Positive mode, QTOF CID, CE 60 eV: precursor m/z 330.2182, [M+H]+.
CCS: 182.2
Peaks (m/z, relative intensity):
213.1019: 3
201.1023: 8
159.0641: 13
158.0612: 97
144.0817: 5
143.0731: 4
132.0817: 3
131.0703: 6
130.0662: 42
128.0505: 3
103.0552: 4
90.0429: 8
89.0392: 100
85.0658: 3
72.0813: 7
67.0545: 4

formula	C19H27N3O2
groups	amide; tertiary amine; benzene ring; indole
smiles	CN(C)CCN(CC1CCCO1)C(=O)c1cc2ccccc2n1C
